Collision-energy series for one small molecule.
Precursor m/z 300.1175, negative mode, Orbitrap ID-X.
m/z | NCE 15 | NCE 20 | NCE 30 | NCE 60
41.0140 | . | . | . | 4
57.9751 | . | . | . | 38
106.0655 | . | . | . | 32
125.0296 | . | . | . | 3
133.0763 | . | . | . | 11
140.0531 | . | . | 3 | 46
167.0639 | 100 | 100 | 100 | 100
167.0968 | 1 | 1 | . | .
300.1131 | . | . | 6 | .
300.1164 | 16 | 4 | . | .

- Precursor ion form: [M-H]-
- Write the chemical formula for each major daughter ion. 140.0531 C7H10NS-, 133.0763 C8H9N2-, 106.0655 C7H8N-
- Proposed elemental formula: C16H19N3OS
- 2D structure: Cc1ccc(NC(=O)Nc2nc3c(s2)CC(C)CC3)cc1
- Name: 1-(4-methylphenyl)-3-(6-methyl-4,5,6,7-tetrahydro-1,3-benzothiazol-2-yl)urea
